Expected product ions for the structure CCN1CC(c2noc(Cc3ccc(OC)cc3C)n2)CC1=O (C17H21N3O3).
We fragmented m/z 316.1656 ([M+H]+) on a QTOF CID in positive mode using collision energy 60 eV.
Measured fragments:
77.0392 73 C6H5+
79.0546 89 C6H7+
81.0457 21 C4H5N2+
84.0445 45 C4H6NO+
84.0566 89
91.0546 205 C7H7+
97.0629 24
103.0549 112 C8H7+
105.0705 147 C8H9+
109.0764 48 C6H9N2+
112.0764 72 C6H10NO+
112.0874 64 C5H10N3+
120.0569 87 C6H6N3+
126.0667 22 C5H8N3O+
135.0811 999 C9H11O+
